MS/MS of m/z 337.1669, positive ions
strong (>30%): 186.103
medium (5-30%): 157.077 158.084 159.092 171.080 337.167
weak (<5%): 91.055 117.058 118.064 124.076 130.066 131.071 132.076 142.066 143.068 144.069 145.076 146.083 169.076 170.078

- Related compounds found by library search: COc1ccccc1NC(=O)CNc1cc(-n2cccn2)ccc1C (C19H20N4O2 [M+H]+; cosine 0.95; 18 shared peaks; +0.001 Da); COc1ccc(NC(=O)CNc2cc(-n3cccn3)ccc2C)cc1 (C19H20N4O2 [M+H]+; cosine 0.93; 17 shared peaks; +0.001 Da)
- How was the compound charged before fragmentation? [M+H]+
- What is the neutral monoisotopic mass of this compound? 336.1586
- Assigned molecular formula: C19H20N4O2
- Which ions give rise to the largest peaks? 186.103 C11H12N3+, 169.076 C11H9N2+, 159.092 C10H11N2+, 158.084 C10H10N2+, 157.077 C10H9N2+, 130.066 C9H8N+, 118.064 C8H8N+, 117.058 C8H7N+
- Suggested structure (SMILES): c1(-n2cccn2)ccc(C)c(NCC(=O)Nc2cccc(OC)c2)c1
- What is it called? N-(3-methoxyphenyl)-2-{[2-methyl-5-(1H-pyrazol-1-yl)phenyl]amino}acetamide
- Which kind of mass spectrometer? Bruker timsTOF Pro 2
- Collision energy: stepped 20/40/60 eV
- Collision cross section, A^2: 175.1
